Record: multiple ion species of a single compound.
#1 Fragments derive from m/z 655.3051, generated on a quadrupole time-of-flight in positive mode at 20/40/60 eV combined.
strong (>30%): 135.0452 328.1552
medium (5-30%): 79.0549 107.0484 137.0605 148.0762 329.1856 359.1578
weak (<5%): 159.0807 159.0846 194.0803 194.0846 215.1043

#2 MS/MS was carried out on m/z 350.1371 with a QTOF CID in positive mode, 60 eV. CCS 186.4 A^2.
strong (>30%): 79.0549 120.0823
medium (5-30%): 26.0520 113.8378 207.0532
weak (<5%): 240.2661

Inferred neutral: 327.1489 from 655.3051 as [2M+H]+, 327.1479 from 350.1371 as [M+Na]+
FORMULA	C19H21NO4
FRAGMENTS	from the [2M+H]+ precursor, 328.1552 C19H22NO4+, 148.0762 C9H10NO+, 137.0605 C8H9O2+, 135.0452 C8H7O2+, 107.0484 C7H7O+
SMILES	C1CC1c1occc1C(=O)N1CC(O)CC1c1cccc(OC)c1
